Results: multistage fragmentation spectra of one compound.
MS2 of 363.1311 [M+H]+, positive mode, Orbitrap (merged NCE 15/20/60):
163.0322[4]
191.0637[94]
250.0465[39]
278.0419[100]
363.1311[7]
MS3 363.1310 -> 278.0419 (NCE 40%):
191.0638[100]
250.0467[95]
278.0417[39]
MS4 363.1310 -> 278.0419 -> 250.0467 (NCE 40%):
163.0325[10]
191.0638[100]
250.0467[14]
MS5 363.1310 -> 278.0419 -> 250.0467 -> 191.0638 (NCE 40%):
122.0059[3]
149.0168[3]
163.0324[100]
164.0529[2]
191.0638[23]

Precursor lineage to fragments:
C17H23N4OS2+ -(C5H11N)-> C12H12N3OS2+ -(CO)-> C11H12N3S2+ -(CHNS)-> C10H11N2S+
Formula: C17H22N4OS2
Smiles: Nc1nc(SCC(=O)N2CCCCC2)nc2sc3c(c12)CCCC3
